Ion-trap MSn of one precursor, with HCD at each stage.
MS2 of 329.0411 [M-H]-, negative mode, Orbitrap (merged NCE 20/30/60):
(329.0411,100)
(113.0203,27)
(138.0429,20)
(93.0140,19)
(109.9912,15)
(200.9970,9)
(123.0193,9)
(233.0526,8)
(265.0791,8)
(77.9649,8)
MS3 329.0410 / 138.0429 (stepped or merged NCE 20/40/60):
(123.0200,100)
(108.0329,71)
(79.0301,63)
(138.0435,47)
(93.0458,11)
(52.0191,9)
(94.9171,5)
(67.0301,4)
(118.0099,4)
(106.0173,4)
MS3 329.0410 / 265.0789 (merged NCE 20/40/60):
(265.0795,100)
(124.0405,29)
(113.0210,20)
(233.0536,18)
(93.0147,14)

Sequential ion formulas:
C13H11F2N2O4S-, minus C7H5F2O2S gives C6H6N2O2-
C13H11F2N2O4S-, minus O2S gives C13H11F2N2O2-
1. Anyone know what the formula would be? C13H12F2N2O4S
2. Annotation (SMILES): COC(=O)C1=CN(Cc2cc(F)cc(F)c2)S(=O)(=O)N=C1C
